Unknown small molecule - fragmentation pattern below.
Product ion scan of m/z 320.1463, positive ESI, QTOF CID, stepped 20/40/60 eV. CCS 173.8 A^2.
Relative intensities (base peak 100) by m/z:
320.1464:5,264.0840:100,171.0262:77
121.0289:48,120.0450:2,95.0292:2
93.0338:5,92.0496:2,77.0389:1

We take [M+H]+, so the intact neutral weighs 320.1463 - 1.0073 = 319.1390 Da.
Accurate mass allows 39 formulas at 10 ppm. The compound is C18H19F2NO2 (+2.0 ppm, 9 rings plus double bonds).
Reading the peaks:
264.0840 C14H12F2NO2+, loss of butene (C4H8)
171.0262 C8H5F2O2+, loss of C10H15N
121.0289 C7H5O2+, loss of C11H15F2N
93.0338 C6H5O+, loss of C12H15F2NO
The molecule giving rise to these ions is CC(C)(C)c1ccccc1NC(=O)c1ccc(OC(F)F)cc1 (C18H19F2NO2).
